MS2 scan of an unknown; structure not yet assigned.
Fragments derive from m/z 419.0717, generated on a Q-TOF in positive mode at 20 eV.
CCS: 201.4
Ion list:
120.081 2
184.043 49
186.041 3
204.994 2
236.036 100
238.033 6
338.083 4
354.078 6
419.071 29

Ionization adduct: [M+H]+
So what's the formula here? C17H17F3N2O3S2
Top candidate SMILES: CC(c1ccc(S(N)(=O)=O)cc1)N(C)C(=O)c1ccc(SC(F)(F)F)cc1
Give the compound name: N-methyl-N-[1-(4-sulfamoylphenyl)ethyl]-4-[(trifluoromethyl)sulfanyl]benzamide
